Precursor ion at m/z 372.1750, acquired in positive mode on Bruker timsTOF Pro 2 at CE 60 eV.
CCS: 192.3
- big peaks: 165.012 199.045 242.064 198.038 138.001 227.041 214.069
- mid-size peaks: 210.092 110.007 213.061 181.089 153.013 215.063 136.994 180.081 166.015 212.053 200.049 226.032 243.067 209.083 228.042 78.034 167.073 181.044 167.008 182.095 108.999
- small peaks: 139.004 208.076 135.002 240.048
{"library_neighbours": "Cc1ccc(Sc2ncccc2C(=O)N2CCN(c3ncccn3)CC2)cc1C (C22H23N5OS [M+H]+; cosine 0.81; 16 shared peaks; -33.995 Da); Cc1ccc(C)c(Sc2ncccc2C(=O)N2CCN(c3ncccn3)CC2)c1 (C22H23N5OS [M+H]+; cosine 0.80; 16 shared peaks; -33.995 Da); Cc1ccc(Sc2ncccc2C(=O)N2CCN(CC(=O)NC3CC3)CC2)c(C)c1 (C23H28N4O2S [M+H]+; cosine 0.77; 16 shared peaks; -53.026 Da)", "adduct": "[M+H]+", "candidate_formulas": "C20H25N3O2S (+2.6 ppm), C16H31ClFNO3S (-5.4 ppm), C9H22F5N7O3 (-7.3 ppm), C16H21N9S (+9.9 ppm); 69 CHNOPSFCl formulas within 10 ppm", "formula": "C20H25N3O2S", "smiles": "CCNC(=O)CN(CC)C(=O)c1cccnc1Sc1ccc(C)cc1C"}
